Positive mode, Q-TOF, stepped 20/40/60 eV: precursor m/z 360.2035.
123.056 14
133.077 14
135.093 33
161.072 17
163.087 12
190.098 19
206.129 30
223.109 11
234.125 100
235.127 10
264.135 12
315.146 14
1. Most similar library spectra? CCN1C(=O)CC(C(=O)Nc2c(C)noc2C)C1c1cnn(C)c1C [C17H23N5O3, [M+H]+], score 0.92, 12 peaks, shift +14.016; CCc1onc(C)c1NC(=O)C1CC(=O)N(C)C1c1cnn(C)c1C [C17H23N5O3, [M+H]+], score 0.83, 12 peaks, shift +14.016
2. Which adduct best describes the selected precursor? [M+H]+
3. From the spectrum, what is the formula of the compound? C18H25N5O3
4. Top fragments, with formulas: 315.146 C16H19N4O3+; 234.125 C12H16N3O2+; 206.129 C11H16N3O+; 190.098 C10H12N3O+; 161.072 C9H9N2O+; 135.093 C8H11N2+; 133.077 C8H9N2+; 123.056 C6H7N2O+
5. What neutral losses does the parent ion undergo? C2H7N (dimethylamine or ethylamine) to 315.146
6. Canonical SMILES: CCc1onc(C)c1NC(=O)C1CC(=O)N(CC)C1c1cnn(C)c1C
